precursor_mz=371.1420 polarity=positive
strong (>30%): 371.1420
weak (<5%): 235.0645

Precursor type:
[M+H]+
Which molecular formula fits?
C20H22N2O3S
What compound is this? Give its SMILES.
Cc1ccc(N2C(=O)N(c3cccc(C)c3C)C3CS(=O)(=O)CC32)cc1
MS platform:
Orbitrap ID-X
Collision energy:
20% (normalized)
